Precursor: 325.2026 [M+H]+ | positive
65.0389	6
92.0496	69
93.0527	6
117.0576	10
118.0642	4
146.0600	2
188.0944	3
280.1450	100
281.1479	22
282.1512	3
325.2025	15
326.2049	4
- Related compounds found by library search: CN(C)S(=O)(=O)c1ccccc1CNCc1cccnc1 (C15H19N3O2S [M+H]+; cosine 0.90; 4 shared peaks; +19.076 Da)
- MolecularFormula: C19H24N4O
- Which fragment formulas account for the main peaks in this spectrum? 280.1450 C17H18N3O+, 188.0944 C11H12N2O+, 117.0576 C8H7N+, 92.0496 C6H6N+
- Molecular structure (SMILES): CN(C)CCN(Cc1cccnc1)C(=O)C1CC1c1cccnc1
- Instrument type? Bruker timsTOF Pro 2
- Energy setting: 20/40/60 eV combined
- CCS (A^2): 182.4
